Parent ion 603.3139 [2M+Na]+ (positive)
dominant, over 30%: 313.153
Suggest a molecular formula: C16H22N2O3
Precursor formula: C32H44N4NaO6+
Major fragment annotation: 313.153 C16H22N2NaO3+
Instrument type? Bruker timsTOF Pro 2
Collision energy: stepped 20/40/60 eV
CCS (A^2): 246.9
